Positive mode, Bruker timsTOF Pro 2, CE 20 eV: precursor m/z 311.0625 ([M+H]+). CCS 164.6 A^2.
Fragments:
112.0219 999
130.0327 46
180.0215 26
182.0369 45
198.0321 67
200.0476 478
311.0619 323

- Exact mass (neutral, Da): 310.0543
- Parent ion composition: C14H16ClN2O2S+
- Peak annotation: 200.0476 C9H11ClNO2+; 198.0321 C9H9ClNO2+; 182.0369 C9H9ClNO+; 112.0219 C5H6NS+
- Determine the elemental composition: C14H15ClN2O2S
- Which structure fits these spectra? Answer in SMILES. Cc1ncsc1CN(C)Cc1c(Cl)cccc1C(=O)O
